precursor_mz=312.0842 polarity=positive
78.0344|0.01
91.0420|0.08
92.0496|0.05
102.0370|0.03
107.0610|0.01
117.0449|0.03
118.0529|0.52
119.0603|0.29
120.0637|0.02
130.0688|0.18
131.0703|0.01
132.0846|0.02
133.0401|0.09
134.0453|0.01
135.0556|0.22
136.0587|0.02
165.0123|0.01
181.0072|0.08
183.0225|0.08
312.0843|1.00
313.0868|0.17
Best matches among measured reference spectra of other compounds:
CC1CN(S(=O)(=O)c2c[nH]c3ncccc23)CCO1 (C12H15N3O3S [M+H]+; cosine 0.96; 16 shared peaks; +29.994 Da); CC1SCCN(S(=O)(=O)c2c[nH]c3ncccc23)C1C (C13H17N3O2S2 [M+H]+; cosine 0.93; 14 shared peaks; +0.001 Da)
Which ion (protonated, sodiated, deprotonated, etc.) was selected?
[M+H]+
What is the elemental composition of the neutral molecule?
C13H17N3O2S2
Structure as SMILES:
CC1(C)CN(S(=O)(=O)c2c[nH]c3ncccc23)CCS1
Instrument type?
Bruker timsTOF Pro 2
Which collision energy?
20/40/60 eV combined
Collision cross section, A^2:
176.4
